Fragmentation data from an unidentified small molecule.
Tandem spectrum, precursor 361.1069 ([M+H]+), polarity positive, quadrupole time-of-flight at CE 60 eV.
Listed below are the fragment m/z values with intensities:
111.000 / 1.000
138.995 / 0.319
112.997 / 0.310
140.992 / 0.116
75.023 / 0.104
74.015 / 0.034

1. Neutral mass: 360.0989
2. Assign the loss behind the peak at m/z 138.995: C10H14N4O2
3. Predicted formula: C17H17ClN4O3
4. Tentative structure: COC(=O)c1cnc(N2CCN(C(=O)c3cccc(Cl)c3)CC2)nc1
